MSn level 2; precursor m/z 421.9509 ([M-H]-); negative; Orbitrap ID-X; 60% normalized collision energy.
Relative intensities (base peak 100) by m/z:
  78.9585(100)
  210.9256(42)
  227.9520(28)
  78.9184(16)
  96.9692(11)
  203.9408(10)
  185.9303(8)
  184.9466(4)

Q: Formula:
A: C10H11BrN5O7P
Q: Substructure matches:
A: alcohol; aniline nitrogen; phosphate; imidazole; pyrimidine; aryl bromide
Q: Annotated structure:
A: Nc1nc(=O)c2nc(Br)n(C3OC4COP(=O)(O)OC4C3O)c2[nH]1
